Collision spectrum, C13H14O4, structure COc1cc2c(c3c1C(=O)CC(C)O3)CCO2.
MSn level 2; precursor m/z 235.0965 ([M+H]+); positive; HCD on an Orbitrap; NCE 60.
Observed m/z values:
strong (>30%): 69.0334 108.0205 150.0312 178.0263 179.0342 193.0497 205.0497
medium (5-30%): 94.0412 121.0283 122.0362 177.0185 220.0733
